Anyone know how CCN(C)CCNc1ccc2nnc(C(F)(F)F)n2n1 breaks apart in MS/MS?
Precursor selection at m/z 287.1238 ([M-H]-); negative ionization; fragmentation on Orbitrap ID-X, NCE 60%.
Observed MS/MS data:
big peaks, 30-100%: m/z 187.0230
mid-size peaks, 5-30%: m/z 87.9999, 108.0062, 159.0169
small peaks, 0-5%: m/z 89.0140, 132.0062, 160.0121
